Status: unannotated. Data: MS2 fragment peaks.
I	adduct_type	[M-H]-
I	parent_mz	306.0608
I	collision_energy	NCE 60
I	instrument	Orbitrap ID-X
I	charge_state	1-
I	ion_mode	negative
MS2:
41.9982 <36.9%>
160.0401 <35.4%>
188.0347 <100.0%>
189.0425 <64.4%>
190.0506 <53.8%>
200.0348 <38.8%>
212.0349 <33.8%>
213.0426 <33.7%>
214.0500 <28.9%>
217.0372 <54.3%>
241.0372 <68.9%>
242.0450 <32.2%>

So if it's [M-H]-, the molecule itself is 306.0608 + 1.0073 = 307.0681 Da.
There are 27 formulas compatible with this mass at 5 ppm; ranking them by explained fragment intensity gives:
C14H13NO7 -3.7 ppm, 100%
C12H15F2NO4S -3.0 ppm, 82%
C7H16ClF2N5O2S -0.2 ppm, 78%
C15H14FNO3S +0.8 ppm, 73%
C9H14ClN5O5 -0.9 ppm, 66%
Top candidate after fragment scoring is C14H13NO7 at -3.7 ppm with RDBE 9.
Key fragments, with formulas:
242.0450 C13H8NO4-, loss of CH4O3
213.0426 C12H7NO3-, loss of C2H5O4
212.0349 C12H6NO3-, loss of C2H6O4
200.0348 C11H6NO3-, loss of C3H6O4
190.0506 C10H8NO3-, loss of C4H4O4
189.0425 C10H7NO3-, loss of C4H5O4
188.0347 C10H6NO3-, loss of C4H6O4
160.0401 C9H6NO2-, loss of C5H6O5
41.9982 CNO-, loss of C13H12O6; cyanate
What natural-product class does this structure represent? Alkaloids > Tyrosine alkaloids
Family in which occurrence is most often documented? Amaryllidaceae
Final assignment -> Narciclasine, C14H13NO7, O=C1NC2C(=CC(O)C(O)C2O)c2cc3c(c(O)c21)OCO3
